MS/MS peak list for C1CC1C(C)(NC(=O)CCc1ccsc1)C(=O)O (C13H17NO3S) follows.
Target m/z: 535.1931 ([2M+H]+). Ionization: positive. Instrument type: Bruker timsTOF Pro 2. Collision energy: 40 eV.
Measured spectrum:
Peak;m/z;Abundance
1;84.083;27
2;111.027;15
3;113.062;10
4;130.087;71
5;139.021;23
6;268.101;100
